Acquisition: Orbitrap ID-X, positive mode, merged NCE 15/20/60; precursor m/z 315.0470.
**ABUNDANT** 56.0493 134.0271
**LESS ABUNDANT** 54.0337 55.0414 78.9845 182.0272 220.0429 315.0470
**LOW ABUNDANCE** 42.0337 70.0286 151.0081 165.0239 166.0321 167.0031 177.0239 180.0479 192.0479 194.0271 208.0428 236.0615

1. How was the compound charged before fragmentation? [M+H]+
2. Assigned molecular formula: C12H14N2O4S2
3. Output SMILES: COc1cccc2sc(OC3CN(S(C)(=O)=O)C3)nc12
